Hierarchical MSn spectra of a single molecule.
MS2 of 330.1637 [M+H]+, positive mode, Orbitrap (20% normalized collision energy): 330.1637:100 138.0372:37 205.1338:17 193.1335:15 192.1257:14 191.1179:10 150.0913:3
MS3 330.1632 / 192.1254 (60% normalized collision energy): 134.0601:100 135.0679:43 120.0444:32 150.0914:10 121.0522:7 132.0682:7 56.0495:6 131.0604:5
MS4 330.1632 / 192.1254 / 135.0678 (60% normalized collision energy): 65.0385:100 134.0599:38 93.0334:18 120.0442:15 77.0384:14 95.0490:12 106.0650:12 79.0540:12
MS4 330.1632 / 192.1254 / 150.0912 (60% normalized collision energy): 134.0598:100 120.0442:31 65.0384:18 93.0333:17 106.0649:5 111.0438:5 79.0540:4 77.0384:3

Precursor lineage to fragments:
C18H24N3OS+, minus C7H8NS gives C11H16N2O+, minus C3H7N gives C8H9NO+
C18H24N3OS+, minus C7H8NS gives C11H16N2O+, minus C2H4N gives C9H12NO+
Based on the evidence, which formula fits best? C18H23N3OS. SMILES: COc1ccccc1N1CCN(Cc2nc3c(s2)CCC3)CC1. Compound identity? 1-({4H,5H,6H-cyclopenta[d][1,3]thiazol-2-yl}methyl)-4-(2-methoxyphenyl)piperazine.
